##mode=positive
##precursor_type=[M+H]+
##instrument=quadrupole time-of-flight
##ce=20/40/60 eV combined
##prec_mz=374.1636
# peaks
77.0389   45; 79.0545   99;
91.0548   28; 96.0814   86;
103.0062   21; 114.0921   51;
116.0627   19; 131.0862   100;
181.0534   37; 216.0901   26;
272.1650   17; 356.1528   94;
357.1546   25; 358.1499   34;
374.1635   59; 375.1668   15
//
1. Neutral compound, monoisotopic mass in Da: 373.1557
2. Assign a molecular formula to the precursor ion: C20H25ClN3O2+
3. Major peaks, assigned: 356.1528 C20H23ClN3O+, 181.0534 C9H10ClN2+, 131.0862 C10H11+, 114.0921 C6H12NO+, 96.0814 C6H10N+, 91.0548 C7H7+, 79.0545 C6H7+, 77.0389 C6H5+
4. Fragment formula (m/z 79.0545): C6H7+
5. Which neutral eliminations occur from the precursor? H2O (water) to 356.1528
6. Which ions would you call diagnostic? 91.0548 = benzyl/tropylium, 77.0389 = phenyl
7. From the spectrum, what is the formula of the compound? C20H24ClN3O2
8. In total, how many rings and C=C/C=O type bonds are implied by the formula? 10
9. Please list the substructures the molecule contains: amide; alcohol; benzene ring; pyrazole; aryl chloride
10. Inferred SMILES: O=C(Cc1cccc(C2CC2)c1)NC1CC(Cn2cc(Cl)cn2)CC1O
